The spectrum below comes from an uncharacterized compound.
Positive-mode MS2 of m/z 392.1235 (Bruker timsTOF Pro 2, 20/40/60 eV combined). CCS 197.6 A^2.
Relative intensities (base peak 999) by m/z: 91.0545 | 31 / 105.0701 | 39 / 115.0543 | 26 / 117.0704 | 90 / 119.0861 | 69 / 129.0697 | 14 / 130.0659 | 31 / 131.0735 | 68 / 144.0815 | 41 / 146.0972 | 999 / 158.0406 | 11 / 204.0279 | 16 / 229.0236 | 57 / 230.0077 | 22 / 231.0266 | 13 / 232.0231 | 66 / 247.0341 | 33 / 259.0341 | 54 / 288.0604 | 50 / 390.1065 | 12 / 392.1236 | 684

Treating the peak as [M+H]+ leaves a neutral of 392.1235 - 1.0073 = 391.1162 Da.
Accurate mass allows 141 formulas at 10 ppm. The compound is C22H18FN3OS (+1.9 ppm, 15 rings plus double bonds).
Major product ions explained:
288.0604 C14H11FN3OS+, loss of C8H8
259.0341 C13H8FN2OS+, loss of C9H11N
229.0236 C12H6FN2S+, loss of C10H13NO
131.0735 C9H9N+, loss of C13H10FN2OS
119.0861 C9H11+, loss of C13H8FN3OS
117.0704 C9H9+, loss of C13H10FN3OS
105.0701 C8H9+, loss of C14H10FN3OS
Conclusion: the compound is c1cc(F)ccc1-c1cc2nc(CN3CCc4ccccc4C3)[nH]c(=O)c2s1, formula C22H18FN3OS.
